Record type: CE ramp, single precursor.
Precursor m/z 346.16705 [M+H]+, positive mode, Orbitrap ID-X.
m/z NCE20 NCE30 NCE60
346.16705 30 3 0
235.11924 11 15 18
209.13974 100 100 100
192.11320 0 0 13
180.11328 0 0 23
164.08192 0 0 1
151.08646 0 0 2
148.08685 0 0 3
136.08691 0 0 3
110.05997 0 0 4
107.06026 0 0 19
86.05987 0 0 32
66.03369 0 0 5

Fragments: 235.11924 C11H15N4O2+, 209.13974 C10H17N4O+, 192.11320 C10H14N3O+, 180.11328 C9H14N3O+, 107.06026 C6H7N2+, 86.05987 C4H8NO+
Formula: C17H20FN5O2
Smiles: Cc1cc(N2CCOCC2)nc(CNC(=O)Nc2ccccc2F)n1
